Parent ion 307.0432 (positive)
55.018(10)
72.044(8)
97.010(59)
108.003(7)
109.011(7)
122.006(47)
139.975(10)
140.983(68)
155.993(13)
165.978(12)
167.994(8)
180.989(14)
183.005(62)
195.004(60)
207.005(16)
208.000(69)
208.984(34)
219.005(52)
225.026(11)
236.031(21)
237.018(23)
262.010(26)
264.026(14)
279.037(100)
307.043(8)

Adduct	[M+H]+
Candidate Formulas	C8H19O6PS2 (-0.5 ppm), C11H10N6OS2 (+0.6 ppm), C8H17ClFN2O3PS (-3.5 ppm), C8H8F2N6O3S (+4.1 ppm), C12H12F2O5S (-4.7 ppm); 39 CHNOPSFCl formulas within 5 ppm
Formula	C11H10N6OS2
Smiles	O=C(CCn1cnnn1)Nc1nc(-c2cccs2)cs1
Instrument	Orbitrap ID-X
Collision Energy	merged NCE 15/20/60
